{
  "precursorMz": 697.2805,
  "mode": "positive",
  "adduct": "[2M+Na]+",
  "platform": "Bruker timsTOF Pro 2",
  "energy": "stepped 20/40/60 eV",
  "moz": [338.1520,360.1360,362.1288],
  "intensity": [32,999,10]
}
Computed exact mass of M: 337.1460
Give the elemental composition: C16H23N3O3S
What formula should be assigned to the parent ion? C32H46N6NaO6S2+
